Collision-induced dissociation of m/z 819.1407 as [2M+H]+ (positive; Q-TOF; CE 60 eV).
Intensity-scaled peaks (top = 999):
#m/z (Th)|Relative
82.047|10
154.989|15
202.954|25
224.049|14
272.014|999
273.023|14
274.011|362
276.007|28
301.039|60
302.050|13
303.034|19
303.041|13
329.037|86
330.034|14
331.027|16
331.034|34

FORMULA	C15H18ClF2N3O4S
SMILES	c1c(S(=O)(=O)N2CCCC2)ccc(Cl)c1C(=O)NCC(=O)NCC(F)F
